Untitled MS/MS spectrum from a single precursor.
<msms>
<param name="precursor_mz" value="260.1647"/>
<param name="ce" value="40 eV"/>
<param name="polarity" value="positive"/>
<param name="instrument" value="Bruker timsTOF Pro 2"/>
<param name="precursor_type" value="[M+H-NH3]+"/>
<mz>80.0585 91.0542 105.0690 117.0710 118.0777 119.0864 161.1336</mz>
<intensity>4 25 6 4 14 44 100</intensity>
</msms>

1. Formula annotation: C16H24N2O2
2. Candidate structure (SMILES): CC(C)Cc1ccc(C(C)C(=O)NC(C)C(N)=O)cc1
